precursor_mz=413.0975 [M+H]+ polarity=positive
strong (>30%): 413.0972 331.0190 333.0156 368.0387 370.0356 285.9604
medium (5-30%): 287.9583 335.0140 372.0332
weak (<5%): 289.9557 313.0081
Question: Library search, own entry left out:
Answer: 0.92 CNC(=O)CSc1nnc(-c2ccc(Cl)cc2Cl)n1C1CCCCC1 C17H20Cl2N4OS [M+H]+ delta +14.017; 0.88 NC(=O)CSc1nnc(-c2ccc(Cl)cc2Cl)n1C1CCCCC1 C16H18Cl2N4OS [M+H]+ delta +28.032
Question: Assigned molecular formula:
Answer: C18H22Cl2N4OS
Question: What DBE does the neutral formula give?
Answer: 9
Question: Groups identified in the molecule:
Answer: amide; thioether; benzene ring; aryl chloride
Question: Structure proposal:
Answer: N(CC)C(=O)CSc1nnc(-c2ccc(Cl)cc2Cl)n1C1CCCCC1
Question: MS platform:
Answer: Bruker timsTOF Pro 2
Question: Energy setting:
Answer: 20 eV
Question: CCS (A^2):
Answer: 197.9
